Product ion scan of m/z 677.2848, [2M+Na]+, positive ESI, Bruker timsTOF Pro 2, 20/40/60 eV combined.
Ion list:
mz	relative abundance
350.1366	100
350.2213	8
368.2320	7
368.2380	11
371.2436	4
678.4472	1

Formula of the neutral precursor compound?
C19H21NO4
Fragment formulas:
350.1366 C19H21NNaO4+
What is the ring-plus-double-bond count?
10
